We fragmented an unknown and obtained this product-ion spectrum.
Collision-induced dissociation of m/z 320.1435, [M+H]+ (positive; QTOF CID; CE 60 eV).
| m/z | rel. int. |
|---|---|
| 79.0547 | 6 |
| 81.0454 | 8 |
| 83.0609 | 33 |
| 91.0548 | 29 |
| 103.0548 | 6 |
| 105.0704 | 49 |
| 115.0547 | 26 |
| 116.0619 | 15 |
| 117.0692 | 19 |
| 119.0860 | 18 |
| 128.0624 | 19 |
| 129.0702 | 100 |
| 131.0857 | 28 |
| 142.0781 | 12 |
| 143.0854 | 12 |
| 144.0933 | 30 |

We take [M+H]+, so the intact neutral weighs 320.1435 - 1.0073 = 319.1362 Da.
Elemental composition C16H21N3O2S (+2.4 ppm, RDBE 8), picked from 43 formulas within 10 ppm.
Product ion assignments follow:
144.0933 C11H12+, loss of C5H10N3O2S
131.0857 C10H11+, loss of C6H11N3O2S
129.0702 C10H9+, loss of C6H13N3O2S
115.0547 C9H7+, loss of C7H15N3O2S
105.0704 C8H9+, loss of C8H13N3O2S
91.0548 C7H7+, loss of C9H15N3O2S; benzyl/tropylium
83.0609 C4H7N2+, loss of C12H15NO2S
Cleaved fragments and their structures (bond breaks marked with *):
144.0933 *c1cccc(C)c1CC(*)(C)C
115.0547 *Cc1cccc(C)c1C*
91.0548 *c1cccc(C)c1*
83.0609 *c1ccnn1C
Correct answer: c12c(C)cccc1CN(S(=O)(=O)c1ccnn1C)C(C)(C)C2 with formula C16H21N3O2S
